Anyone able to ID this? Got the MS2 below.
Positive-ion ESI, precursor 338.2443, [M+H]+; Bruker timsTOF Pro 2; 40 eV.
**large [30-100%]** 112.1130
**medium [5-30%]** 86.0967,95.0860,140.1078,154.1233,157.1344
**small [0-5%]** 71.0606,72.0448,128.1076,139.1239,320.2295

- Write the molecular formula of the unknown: C18H31N3O3
- What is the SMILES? CC(=O)NC1(C(=O)NCCC(=O)NC2CCCC2)CCC(C)CC1
